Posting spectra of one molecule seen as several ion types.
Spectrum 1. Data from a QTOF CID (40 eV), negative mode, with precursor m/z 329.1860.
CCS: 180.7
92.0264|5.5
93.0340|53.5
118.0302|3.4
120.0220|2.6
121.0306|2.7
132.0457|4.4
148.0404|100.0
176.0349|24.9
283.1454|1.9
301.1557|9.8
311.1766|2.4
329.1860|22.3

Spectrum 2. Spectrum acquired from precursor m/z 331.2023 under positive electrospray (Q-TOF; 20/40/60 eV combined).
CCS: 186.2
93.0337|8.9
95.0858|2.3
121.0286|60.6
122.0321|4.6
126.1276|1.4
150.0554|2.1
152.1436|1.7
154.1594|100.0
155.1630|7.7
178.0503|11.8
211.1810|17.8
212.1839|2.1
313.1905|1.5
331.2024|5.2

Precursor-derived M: 330.1933 from 329.1860 as [M-H]-, 330.1950 from 331.2023 as [M+H]+.
Determine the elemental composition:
C19H26N2O3
Annotate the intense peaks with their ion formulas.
from the [M-H]- precursor, 301.1557 C17H21N2O3-; 176.0349 C9H6NO3-; 148.0404 C8H6NO2-; 93.0340 C6H5O-; 92.0264 C6H4O-
Resolved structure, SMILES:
O=C(NCC(=O)N1CCCC(C2CCC2)CC1)c1ccc(O)cc1
